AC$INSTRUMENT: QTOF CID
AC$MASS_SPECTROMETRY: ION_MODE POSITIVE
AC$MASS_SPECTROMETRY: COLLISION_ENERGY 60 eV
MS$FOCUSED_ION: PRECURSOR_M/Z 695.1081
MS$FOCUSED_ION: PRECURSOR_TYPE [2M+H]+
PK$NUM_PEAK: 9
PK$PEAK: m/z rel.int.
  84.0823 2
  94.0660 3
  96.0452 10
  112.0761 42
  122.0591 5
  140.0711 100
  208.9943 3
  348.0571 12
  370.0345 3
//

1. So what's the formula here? C16H14ClN3O2S
2. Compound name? 4-[3-(3-chloro-1-benzothiophen-2-yl)-1,2,4-oxadiazol-5-yl]-1-methylpiperidin-2-one
3. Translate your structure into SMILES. CN1CCC(c2nc(-c3sc4ccccc4c3Cl)no2)CC1=O
